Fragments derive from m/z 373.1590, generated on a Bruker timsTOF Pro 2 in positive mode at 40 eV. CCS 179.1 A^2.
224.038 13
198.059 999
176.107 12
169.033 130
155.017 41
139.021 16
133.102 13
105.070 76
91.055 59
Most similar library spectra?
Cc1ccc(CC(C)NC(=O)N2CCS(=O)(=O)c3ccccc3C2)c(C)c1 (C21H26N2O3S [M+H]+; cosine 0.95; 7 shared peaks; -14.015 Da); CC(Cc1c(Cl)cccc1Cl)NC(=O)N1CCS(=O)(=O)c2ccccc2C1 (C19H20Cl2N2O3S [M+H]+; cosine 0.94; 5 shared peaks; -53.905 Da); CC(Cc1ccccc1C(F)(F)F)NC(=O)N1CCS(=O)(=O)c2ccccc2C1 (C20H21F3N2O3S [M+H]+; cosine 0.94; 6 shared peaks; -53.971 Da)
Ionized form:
[M+H]+
State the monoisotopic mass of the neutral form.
372.1508
Candidate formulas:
C13H30ClN4O2PS (+0.4 ppm), C20H24N2O3S (+2.6 ppm), C12H23ClF2N6O3 (+7.8 ppm); 93 CHNOPSFCl formulas within 10 ppm
Molecular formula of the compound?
C20H24N2O3S
Which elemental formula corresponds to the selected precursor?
C20H25N2O3S+
Assign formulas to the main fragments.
198.059 C9H12NO2S+; 169.033 C8H9O2S+; 105.070 C8H9+
Diagnostic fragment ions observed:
91.055 = benzyl/tropylium
Enter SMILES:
Cc1ccccc1CC(C)NC(=O)N1CCS(=O)(=O)c2ccccc2C1
